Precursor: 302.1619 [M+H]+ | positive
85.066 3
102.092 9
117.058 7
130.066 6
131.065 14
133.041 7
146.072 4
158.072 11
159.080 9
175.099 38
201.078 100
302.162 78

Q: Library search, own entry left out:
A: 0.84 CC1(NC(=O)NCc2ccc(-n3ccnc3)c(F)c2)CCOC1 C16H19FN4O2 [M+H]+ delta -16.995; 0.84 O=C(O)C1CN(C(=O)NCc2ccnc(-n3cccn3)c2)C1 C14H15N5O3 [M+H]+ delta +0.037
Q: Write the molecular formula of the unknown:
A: C15H19N5O2
Q: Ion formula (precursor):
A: C15H20N5O2+
Q: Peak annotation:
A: 201.078 C10H9N4O+, 175.099 C9H11N4+, 158.072 C9H8N3+, 146.072 C8H8N3+, 133.041 C7H5N2O+, 102.092 C5H12NO+
Q: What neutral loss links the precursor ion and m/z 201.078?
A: C5H11NO
Q: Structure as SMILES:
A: O=C(NCc1ccnc(-n2cccn2)c1)NCC1CCOC1
Q: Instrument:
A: Bruker timsTOF Pro 2
Q: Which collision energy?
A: 20/40/60 eV combined
Q: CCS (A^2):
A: 164.9
